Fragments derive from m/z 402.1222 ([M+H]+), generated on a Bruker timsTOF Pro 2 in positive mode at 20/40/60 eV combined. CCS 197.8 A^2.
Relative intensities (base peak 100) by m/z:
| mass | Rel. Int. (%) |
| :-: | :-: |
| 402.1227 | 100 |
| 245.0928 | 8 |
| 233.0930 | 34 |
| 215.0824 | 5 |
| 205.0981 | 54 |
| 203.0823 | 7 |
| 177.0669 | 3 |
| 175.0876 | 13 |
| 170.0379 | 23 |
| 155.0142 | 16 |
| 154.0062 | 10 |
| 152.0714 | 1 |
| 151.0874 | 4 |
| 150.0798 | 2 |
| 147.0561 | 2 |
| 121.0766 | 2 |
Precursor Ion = C20H21ClN3O4+
Formula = C20H20ClN3O4
Rdbe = 12
Groups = amide; lactam; methoxy; benzene ring; pyridine; aryl chloride
Name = 1-(5-chloro-2-methoxyphenyl)-5-oxo-N-{5H,7H,8H-pyrano[4,3-b]pyridin-3-yl}pyrrolidine-3-carboxamide
Smiles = O=C1CC(C(=O)Nc2cnc3c(c2)COCC3)CN1c1cc(Cl)ccc1OC
